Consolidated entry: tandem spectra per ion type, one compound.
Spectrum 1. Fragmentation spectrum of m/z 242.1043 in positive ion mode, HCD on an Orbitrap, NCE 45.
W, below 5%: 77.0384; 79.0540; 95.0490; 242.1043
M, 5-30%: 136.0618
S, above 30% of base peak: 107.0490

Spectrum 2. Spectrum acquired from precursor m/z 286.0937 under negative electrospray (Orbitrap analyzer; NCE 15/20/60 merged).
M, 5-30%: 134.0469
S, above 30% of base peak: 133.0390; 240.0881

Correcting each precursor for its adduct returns 241.0970 from 242.1043 as [M+H]+; 241.0955 from 286.0937 as [M+HCOO]-.
Formula: C12H11N5O
Fragments: from the [M+HCOO]- precursor, 240.0881 C12H10N5O-; 134.0469 C5H4N5-; 133.0390 C5H3N5-
Smiles: Oc1cccc(CNc2ncnc3nc[nH]c23)c1
Name: 3-[(9H-purin-6-ylamino)methyl]phenol
